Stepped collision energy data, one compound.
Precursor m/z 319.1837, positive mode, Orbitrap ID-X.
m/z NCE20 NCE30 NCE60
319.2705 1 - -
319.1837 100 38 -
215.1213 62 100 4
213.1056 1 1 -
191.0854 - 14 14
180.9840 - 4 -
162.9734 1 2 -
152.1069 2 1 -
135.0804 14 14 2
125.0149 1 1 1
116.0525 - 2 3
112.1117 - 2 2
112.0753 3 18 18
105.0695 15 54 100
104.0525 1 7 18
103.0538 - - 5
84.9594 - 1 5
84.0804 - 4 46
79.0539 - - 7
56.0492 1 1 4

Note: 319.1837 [C18H27N2OS+] is the top peak at low CE, replaced by 105.0695 [C8H9+] once the energy is high.
ADDUCT: [M+H]+
FRAGMENTS: 215.1213 C10H19N2OS+, 135.0804 C9H11O+, 112.0753 C6H10NO+, 105.0695 C8H9+, 104.0525 C4H10NS+, 84.0804 C5H10N+
FORMULA: C18H26N2OS
SMILES: CC(c1ccccc1)N1CCCC(C(=O)N2CCSCC2)C1
